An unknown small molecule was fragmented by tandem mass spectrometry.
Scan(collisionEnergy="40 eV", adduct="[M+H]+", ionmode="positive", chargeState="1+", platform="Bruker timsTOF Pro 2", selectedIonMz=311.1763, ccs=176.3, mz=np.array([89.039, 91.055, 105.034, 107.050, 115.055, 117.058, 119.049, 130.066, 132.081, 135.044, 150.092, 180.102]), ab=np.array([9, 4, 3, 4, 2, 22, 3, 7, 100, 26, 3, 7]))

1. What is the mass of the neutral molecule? 310.1681
2. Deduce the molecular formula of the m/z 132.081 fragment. C9H10N+
3. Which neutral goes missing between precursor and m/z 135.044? C11H16N2
4. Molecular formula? C19H22N2O2
5. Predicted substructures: amide, alcohol, benzene ring, pyridine
6. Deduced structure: CCN(C(=O)c1cccc(CO)c1)C1CCCc2cccnc21
7. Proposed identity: N-ethyl-3-(hydroxymethyl)-N-(5,6,7,8-tetrahydroquinolin-8-yl)benzamide
